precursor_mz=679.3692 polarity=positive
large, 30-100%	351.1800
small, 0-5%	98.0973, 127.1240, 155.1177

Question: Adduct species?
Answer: [2M+Na]+
Question: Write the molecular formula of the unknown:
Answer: C18H24N4O2
Question: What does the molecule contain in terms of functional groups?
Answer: amide, tertiary amine, benzene ring, piperidine
Question: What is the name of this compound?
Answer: 2-methyl-1-({5-[(2-methylphenyl)methyl]-1,3,4-oxadiazol-2-yl}methyl)piperidine-2-carboxamide
Question: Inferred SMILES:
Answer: Cc1ccccc1Cc1nnc(CN2CCCCC2(C)C(N)=O)o1
Question: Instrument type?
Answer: Bruker timsTOF Pro 2
Question: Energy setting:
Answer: stepped 20/40/60 eV
Question: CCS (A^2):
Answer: 254.4
